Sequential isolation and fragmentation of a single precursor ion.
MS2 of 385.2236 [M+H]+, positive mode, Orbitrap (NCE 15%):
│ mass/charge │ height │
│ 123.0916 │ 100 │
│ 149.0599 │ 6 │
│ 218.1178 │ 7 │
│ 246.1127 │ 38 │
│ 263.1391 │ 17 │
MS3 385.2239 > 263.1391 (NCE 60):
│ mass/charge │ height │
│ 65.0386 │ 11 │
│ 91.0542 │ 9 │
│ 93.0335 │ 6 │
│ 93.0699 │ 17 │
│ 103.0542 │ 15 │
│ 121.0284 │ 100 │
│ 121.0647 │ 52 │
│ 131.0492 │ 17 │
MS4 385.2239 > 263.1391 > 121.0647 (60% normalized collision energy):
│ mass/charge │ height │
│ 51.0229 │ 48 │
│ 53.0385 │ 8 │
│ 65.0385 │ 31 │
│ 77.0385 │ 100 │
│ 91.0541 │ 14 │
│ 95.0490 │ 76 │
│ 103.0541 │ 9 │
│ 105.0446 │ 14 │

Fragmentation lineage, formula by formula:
C21H29N4O3+ -(C7H10N2)-> C14H19N2O3+ -(C6H10N2O2)-> C8H9O+
formula	C21H28N4O3
smiles	CCOc1ccccc1C(=O)N1CCCC1C(=O)NC(C)c1cn(C)nc1C
name	N-[1-(1,3-dimethyl-1H-pyrazol-4-yl)ethyl]-1-(2-ethoxybenzoyl)pyrrolidine-2-carboxamide
